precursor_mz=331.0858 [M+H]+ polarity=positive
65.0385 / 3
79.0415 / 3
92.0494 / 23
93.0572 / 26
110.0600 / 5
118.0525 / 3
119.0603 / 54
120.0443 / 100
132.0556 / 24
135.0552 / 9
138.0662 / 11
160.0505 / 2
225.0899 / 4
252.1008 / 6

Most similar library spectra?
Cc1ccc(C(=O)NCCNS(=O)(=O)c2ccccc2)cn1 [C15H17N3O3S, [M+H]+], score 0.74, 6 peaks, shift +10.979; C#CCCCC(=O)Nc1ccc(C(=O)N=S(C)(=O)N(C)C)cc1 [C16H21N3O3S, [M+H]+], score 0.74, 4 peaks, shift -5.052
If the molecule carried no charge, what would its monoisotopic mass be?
330.0787
Which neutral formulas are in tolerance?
C7H15F5N4O3S (+0.1 ppm), C13H16F2N4S2 (+0.2 ppm), C15H14N4O3S (-0.4 ppm), C9H13F3N4O6 (-0.6 ppm), C8H17ClFN6O3P (+3.9 ppm); 42 CHNOPSFCl formulas within 5 ppm
What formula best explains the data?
C15H14N4O3S
Which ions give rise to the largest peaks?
252.1008 C14H12N4O+, 132.0556 C7H6N3+, 119.0603 C7H7N2+, 93.0572 C6H7N+, 92.0494 C6H6N+
Molecular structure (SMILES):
CS(=O)(=O)Nc1ccc(-c2nc(Cc3cccnc3)no2)cc1
Which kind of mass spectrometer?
Orbitrap ID-X
Collision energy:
NCE 60
